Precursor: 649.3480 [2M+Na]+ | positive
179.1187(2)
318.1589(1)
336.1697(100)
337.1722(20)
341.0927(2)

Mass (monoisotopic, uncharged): 313.1790. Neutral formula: C18H23N3O2. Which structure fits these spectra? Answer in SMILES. CC(C)(O)C1CCCN1C(=O)Cc1cnn(-c2ccccc2)c1. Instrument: Bruker timsTOF Pro 2. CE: 60 eV. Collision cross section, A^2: 244.7.
